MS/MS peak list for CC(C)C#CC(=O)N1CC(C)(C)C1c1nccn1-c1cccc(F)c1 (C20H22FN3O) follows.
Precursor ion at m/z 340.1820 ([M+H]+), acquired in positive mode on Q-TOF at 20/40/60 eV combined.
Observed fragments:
95.0498	3
109.0456	12
135.0488	3
136.0566	7
201.0829	3
217.1142	100
340.1820	2
